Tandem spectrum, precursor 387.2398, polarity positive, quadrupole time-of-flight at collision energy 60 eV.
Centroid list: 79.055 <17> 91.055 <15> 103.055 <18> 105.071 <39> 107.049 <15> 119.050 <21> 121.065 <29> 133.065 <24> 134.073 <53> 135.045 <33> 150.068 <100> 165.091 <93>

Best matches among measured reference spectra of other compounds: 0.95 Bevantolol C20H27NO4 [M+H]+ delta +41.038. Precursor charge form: [M+H]+. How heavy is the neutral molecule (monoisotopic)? 386.2318. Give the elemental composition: C21H30N4O3. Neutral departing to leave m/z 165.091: C11H18N4O. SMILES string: CCn1ccnc(N2CCC(NC(C)c3ccc(OC)c(OC)c3)CC2)c1=O. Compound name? 3-(4-{[1-(3,4-dimethoxyphenyl)ethyl]amino}piperidin-1-yl)-1-ethyl-1,2-dihydropyrazin-2-one.
